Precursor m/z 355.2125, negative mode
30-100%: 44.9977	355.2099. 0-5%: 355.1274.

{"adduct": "[M+HCOO]-", "candidate_formulas": "C16H32F2OS (+0.3 ppm), C18H30O4 (-0.4 ppm), C11H30N6O2S (-2.6 ppm), C19H31FS (+4.0 ppm), C15H31FO5 (-4.0 ppm); 10 CHNOPSFCl formulas within 5 ppm", "formula": "C18H30O4", "class": "Prenol lipids / Sesquiterpenoids", "np_class": "Terpenoids / Diterpenoids", "groups": "ketone; alcohol", "name": "Sterebin A", "smiles": "CC(=O)C=CC1C(C)(O)C(O)C(O)C2C(C)(C)CCCC21C", "reported_from": "Stevia rebaudiana", "instrument": "Orbitrap ID-X", "collision_energy": "NCE 15%"}
